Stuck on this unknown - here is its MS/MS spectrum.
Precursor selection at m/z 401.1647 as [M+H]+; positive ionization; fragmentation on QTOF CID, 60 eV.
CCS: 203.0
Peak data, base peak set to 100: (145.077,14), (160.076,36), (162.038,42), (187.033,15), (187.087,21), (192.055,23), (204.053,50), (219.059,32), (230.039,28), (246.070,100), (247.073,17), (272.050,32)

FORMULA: C20H24N4O3S
SMILES: CC(CC1CCOC1)NC(=O)Nc1nc(-c2ccc3c(c2)CCC(=O)N3)cs1
